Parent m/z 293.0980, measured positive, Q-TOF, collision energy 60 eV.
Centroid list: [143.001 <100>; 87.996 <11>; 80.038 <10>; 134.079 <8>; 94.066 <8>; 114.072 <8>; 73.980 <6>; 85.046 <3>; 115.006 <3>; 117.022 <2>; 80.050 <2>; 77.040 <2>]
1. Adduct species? [M+H]+
2. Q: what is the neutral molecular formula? C11H15ClF2N4O
3. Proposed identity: 4-chloro-N-[(3,3-difluoropiperidin-4-yl)methyl]-1-methyl-1H-pyrazole-5-carboxamide
4. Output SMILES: Cn1ncc(Cl)c1C(=O)NCC1CCNCC1(F)F
